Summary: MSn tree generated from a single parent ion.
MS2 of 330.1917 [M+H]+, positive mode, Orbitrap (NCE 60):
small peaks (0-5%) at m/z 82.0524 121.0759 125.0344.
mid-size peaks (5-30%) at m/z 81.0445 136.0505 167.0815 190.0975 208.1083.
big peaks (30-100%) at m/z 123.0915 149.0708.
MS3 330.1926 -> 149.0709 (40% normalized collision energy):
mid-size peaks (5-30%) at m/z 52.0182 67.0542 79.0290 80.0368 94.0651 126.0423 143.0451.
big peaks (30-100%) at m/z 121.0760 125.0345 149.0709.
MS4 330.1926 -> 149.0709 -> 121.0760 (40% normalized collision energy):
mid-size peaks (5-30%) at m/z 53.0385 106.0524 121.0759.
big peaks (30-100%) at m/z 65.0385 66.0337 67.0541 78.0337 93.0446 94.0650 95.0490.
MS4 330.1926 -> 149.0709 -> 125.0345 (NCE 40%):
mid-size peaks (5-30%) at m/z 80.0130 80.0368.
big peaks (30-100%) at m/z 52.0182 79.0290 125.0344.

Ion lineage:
C17H24N5O2+ -(C9H15N3O)-> C8H9N2O+ -(CO)-> C7H9N2+
1. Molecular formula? C17H23N5O2
2. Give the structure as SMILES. c1(C2CCCOC2)cc(NC(=O)c2cnc3n2CCCC3)n(C)n1
